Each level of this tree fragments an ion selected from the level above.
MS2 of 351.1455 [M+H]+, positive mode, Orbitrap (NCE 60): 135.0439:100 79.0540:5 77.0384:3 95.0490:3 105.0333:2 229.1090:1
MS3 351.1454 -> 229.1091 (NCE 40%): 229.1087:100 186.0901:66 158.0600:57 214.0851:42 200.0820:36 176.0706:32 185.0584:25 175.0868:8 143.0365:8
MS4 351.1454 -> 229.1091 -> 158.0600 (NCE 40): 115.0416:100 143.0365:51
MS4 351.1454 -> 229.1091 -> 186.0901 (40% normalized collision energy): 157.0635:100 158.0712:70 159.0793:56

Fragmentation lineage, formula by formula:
C19H19N4O3+ -(C7H6O2)-> C12H13N4O+ -(C2H3O)-> C10H10N4+
1. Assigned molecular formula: C19H18N4O3
2. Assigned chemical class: Organoheterocyclic compounds > Diazines > Pyrimidines and pyrimidine derivatives
3. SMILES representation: COc1cccc(-c2cc(NCc3ccc4c(c3)OCO4)nc(N)n2)c1
